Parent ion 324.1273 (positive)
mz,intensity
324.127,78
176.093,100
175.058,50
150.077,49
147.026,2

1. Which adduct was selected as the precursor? [M+H]+
2. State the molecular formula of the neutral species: C17H17N5S
3. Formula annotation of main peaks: 176.093 C8H10N5+; 175.058 C11H11S+; 150.077 C6H8N5+
4. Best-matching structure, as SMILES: CC(Cc1csc2ccccc12)Nc1ncnc2c1ncn2C
5. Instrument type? Orbitrap ID-X
6. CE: NCE 20
